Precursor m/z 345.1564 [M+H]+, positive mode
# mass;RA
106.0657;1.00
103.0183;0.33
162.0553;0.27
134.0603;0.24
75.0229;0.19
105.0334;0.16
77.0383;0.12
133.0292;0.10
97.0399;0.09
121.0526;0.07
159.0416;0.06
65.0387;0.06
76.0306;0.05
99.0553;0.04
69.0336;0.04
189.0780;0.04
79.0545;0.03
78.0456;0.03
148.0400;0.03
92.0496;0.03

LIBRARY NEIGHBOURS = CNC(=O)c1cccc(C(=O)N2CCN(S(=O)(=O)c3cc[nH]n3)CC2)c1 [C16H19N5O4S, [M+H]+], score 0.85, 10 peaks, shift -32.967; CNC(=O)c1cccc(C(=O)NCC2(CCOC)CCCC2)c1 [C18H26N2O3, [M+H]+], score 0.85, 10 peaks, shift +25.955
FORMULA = C17H20N4O4
FRAGMENTS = 162.0553 C9H8NO2+; 134.0603 C8H8NO+; 106.0657 C7H8N+; 103.0183 C7H3O+; 75.0229 C6H3+
DIAGNOSTIC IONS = 105.0334 = benzoyl; 77.0383 = phenyl
SMILES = CNC(=O)c1cccc(C(=O)NC2COCC2Oc2cnn(C)c2)c1
INSTRUMENT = Bruker timsTOF Pro 2
COLLISION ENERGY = 60 eV
CCS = 173.8
